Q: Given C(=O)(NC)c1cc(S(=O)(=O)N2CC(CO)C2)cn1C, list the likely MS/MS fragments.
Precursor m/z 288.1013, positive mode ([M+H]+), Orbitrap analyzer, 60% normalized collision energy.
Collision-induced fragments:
"Product m/z","int","assignment"
"153.0659","100",""
"96.0442","41",""
"78.0336","37","C5H4N+"
"124.0391","23",""
"68.0492","19","C4H6N+"
"80.0492","18","C5H6N+"
"61.0104","16",""
"42.0337","15","C2H4N+"
"82.0285","15",""
"54.0336","14","C3H4N+"
"53.0384","12","C4H5+"
